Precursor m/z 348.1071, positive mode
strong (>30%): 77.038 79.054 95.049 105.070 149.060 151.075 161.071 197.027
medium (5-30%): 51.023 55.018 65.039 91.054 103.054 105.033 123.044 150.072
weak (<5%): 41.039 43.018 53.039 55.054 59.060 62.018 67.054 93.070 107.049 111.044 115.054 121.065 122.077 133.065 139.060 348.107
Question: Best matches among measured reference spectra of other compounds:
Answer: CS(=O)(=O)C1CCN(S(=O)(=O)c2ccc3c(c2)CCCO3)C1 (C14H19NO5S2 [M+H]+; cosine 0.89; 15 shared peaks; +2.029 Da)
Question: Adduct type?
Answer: [M+H]+
Question: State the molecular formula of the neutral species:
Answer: C15H19F2NO4S
Question: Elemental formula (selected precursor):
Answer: C15H20F2NO4S+
Question: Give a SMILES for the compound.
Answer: C1CCc2cc(S(=O)(=O)N3CCOCC3CC(F)F)ccc2O1
Question: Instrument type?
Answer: Orbitrap ID-X, MSn scans merged into one pseudo-MS2
Question: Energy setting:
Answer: NCE 20/30/40/60 merged
